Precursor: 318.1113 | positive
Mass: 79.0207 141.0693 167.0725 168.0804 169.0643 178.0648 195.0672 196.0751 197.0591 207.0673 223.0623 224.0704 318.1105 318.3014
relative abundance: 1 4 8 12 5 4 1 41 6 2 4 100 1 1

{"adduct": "[M+H]+", "candidate_formulas": "C15H24ClNS2 (+0.5 ppm), C18H17F2NS (-3.0 ppm), C20H15NO3 (-3.7 ppm), C18H14F3NO (+4.0 ppm); 28 CHNOPSFCl formulas within 5 ppm", "formula": "C20H15NO3", "class": "Indoles and derivatives / Indolines", "smiles": "O=C1Nc2ccccc2C1(c1ccc(O)cc1)c1ccc(O)cc1", "name": "Oxyphenisatin", "instrument": "Orbitrap ID-X", "collision_energy": "stepped or merged NCE 15/20/60"}
